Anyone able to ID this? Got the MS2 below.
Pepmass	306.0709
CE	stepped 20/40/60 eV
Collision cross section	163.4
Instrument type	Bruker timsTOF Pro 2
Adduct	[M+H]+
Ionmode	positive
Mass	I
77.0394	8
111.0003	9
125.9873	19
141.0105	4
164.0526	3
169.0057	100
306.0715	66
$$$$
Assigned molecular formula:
C13H14ClF2NO3
Elucidated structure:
c1(C(=O)N2CCC(O)(C(F)F)C2)ccc(OC)cc1Cl
